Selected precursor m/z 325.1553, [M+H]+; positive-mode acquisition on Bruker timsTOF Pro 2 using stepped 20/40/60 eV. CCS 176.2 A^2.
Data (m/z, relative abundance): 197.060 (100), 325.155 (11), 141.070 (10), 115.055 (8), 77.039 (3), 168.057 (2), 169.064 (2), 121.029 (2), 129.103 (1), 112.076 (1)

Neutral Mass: 324.1474
Precursor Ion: C19H21N2O3+
Fragments: 197.060 C13H9O2+; 141.070 C11H9+
Diagnostic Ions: 77.039 = phenyl
Formula: C19H20N2O3
Rdbe: 11
Groups: amide, benzene ring, pyrrolidine
Name: 2-[1-(2-phenoxybenzoyl)pyrrolidin-3-yl]acetamide
Smiles: NC(=O)CC1CCN(C(=O)c2ccccc2Oc2ccccc2)C1
